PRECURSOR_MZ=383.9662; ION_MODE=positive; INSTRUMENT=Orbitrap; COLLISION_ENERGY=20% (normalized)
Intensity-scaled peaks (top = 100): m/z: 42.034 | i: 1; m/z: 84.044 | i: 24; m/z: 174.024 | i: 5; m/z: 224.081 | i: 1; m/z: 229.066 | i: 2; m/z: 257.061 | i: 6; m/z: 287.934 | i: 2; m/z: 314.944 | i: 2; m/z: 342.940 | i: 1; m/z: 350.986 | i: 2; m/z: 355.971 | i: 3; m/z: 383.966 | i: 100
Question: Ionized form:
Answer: [M+H]+
Question: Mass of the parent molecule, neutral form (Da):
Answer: 382.9589
Question: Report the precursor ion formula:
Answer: C13H11IN3OS+
Question: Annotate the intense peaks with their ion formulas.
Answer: 355.971 C12H11IN3S+; 257.061 C13H11N3OS+; 174.024 C9H6N2S+; 84.044 C4H6NO+
Question: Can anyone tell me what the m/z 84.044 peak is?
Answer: C4H6NO+
Question: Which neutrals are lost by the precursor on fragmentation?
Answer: CO (carbon monoxide) to 355.971; I (an iodine radical) to 257.061
Question: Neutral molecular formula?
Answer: C13H10IN3OS
Question: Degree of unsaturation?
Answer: 10
Question: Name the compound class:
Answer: Azoles / Thiazoles
Question: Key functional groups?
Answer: lactam; benzene ring; thiazole
Question: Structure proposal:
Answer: CC1=NN(c2nc(-c3ccc(I)cc3)cs2)C(=O)C1
Question: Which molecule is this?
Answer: 2-[4-(4-Iodo-phenyl)-thiazol-2-yl]-5-methyl-2,4-dihydro-pyrazol-3-one
